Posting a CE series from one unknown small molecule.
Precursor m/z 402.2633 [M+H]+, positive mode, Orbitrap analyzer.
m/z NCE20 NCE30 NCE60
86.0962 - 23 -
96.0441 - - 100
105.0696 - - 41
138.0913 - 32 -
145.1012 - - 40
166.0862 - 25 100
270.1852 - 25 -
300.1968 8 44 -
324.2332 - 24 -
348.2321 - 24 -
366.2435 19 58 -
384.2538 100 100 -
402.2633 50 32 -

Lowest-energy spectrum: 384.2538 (C24H34NO3+) on top. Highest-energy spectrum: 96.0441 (C5H6NO+) on top.
- Which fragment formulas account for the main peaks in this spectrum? 384.2538 C24H34NO3+; 366.2435 C24H32NO2+; 348.2321 C24H30NO+; 324.2332 C22H30NO+; 300.1968 C19H26NO2+; 270.1852 C18H24NO+; 166.0862 C9H12NO2+; 145.1012 C11H13+
- Molecular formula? C24H35NO4
- Tentative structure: C1(C)C(C)=CC2C3C4OC(C)(CCC4O)C3CC(=O)C23C(=O)NC(CC(C)C)C13
